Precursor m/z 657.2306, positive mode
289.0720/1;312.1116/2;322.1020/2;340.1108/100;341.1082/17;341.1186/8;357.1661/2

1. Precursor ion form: [2M+Na]+
2. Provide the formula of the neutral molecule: C16H19N3O2S
3. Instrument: Bruker timsTOF Pro 2
4. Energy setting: 40 eV
5. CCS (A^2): 255.0
